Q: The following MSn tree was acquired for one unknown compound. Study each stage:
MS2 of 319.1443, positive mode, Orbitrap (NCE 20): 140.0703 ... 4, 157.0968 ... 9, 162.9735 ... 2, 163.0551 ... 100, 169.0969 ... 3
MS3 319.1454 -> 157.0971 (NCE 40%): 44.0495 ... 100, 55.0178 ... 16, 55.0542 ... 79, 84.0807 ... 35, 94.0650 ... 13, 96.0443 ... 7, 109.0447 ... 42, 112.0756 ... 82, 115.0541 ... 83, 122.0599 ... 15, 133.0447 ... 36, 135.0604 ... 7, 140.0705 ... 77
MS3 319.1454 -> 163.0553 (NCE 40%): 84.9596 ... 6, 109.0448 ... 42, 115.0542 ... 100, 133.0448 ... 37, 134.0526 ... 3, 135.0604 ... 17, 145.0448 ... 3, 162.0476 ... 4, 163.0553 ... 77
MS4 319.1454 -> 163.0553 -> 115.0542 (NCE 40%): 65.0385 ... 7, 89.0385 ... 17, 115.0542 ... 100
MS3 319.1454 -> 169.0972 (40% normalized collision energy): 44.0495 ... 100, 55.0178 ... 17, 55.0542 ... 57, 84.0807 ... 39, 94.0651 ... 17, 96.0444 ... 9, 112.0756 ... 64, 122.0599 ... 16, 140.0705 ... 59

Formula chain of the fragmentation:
C17H20FN2O3+ -(C10H7FO)-> C7H13N2O2+
C17H20FN2O3+ -(C7H12N2O2)-> C10H8FO+ -(CHFO)-> C9H7+
C17H20FN2O3+ -(C9H7FO)-> C8H13N2O2+
{"adduct": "[M+H]+", "formula": "C17H19FN2O3", "smiles": "Cc1c(CNC(=O)C2CCN(C)C(=O)C2)oc2ccc(F)cc12", "name": "N-[(5-fluoro-3-methyl-1-benzofuran-2-yl)methyl]-1-methyl-2-oxopiperidine-4-carboxamide"}
